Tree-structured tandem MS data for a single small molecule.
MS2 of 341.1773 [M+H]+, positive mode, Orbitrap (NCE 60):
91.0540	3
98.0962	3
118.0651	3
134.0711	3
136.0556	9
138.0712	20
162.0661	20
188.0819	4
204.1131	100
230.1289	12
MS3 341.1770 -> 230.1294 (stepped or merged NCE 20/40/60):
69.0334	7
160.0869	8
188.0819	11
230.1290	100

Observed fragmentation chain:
C19H22FN4O+ -(C6H6FN)-> C13H16N3O+
{"formula": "C19H21FN4O", "smiles": "CC1CC(=O)c2cnc(N3CCN(c4ccc(F)cc4)CC3)nc2C1"}
